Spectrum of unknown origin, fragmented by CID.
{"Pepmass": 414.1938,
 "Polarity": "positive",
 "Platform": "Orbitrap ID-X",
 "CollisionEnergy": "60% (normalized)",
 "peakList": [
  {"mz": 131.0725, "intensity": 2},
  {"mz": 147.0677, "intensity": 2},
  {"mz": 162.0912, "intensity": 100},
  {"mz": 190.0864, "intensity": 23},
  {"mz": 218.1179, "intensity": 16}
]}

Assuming [M+H]+, subtracting the adduct gives 414.1938 - 1.0073 = 413.1865 Da for the neutral.
47 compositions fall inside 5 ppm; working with C23H28ClN3O2 (-1.2 ppm; RDBE 11).
Peak-by-peak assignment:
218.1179 C13H16NO2+, loss of C10H13ClN2
190.0864 C11H12NO2+, loss of C12H17ClN2
162.0912 C10H12NO+, loss of C13H17ClN2O
Explained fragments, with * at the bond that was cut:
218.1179 *CCCN1C(=O)CCc2c(OC)cccc21
190.0864 *CN1C(=O)CCc2c(OC)cccc21
Spectrum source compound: c1ccc2c(c1OC)CCC(=O)N2CCCN1CCN(c2cccc(Cl)c2)CC1, C23H28ClN3O2.
